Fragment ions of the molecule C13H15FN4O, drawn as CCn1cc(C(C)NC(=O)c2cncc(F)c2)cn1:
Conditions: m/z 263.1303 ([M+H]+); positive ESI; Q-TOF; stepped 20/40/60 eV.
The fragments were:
68.0501	4
69.0453	3	C3H5N2+
76.0187	4	C5H2N+
78.0344	2
95.0608	50	C5H7N2+
96.0248	21	C5H3FN+
97.0764	3	C5H9N2+
98.0405	10	C5H5FN+
123.0921	100	C7H11N2+
124.0197	12	C6H3FNO+
141.0463	39	C6H6FN2O+
263.1305	39	C13H16FN4O+
CCS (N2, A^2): 167.2
